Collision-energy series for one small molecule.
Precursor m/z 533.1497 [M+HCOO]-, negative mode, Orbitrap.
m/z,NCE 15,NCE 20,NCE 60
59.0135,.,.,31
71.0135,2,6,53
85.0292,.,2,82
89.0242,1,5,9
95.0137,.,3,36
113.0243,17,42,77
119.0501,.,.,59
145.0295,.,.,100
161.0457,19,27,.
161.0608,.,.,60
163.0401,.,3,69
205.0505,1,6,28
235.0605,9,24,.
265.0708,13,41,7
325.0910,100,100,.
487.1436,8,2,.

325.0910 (C15H17O8-) dominates at low energy and 145.0295 (C9H5O2-) at high energy.
fragments: 325.0910 C15H17O8-, 265.0708 C13H13O6-, 235.0605 C12H11O5-, 205.0505 C11H9O4-, 163.0401 C9H7O3-, 161.0608 C10H9O2-, 161.0457 C6H9O5-, 145.0295 C9H5O2-
formula: C21H28O13
class: Phenylpropanoids and polyketides > Cinnamic acids and derivatives > Hydroxycinnamic acids and derivatives
smiles: O=C(C=Cc1ccc(O)cc1)OCC1OC(O)C(OC2OC(CO)C(O)C(O)C2O)C(O)C1O
